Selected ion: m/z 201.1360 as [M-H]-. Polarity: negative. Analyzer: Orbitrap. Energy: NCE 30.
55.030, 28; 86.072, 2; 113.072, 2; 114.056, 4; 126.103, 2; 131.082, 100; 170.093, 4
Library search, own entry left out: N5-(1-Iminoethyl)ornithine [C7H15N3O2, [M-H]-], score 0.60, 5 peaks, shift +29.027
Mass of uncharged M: 202.1430
Candidate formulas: C8H18N4O2 (+1.5 ppm)
Determine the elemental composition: C8H18N4O2
Can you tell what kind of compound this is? Carboxylic acids and derivatives / Amino acids, peptides, and analogues
Translate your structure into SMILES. CN=C(NC)NCCCC(N)C(=O)O
Which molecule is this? Symmetric dimethylarginine
